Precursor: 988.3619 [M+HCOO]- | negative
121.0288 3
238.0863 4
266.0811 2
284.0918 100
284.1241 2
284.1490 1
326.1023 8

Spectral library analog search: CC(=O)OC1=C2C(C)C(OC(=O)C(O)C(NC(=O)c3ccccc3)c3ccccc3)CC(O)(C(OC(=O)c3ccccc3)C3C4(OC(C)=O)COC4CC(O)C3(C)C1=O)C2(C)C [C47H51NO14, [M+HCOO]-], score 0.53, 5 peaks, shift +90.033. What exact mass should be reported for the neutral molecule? 943.3626. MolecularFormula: C50H57NO17. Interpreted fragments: 284.0918 C16H14NO4-, 238.0863 C15H12NO2-. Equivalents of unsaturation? 23. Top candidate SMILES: CC(=O)OC12COC1CC(OC1OCC(O)C(O)C1O)C1(C)C(=O)C(O)C3=C(C)C(OC(=O)C(O)C(NC(=O)c4ccccc4)c4ccccc4)CC(O)(C(OC(=O)c4ccccc4)C21)C3(C)C. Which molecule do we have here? 10-Deacetyl-7-xylosyl Paclitaxel. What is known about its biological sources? Taxus cuspidata, Taxus baccata and 1 more. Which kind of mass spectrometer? Orbitrap ID-X. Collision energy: NCE 15%.
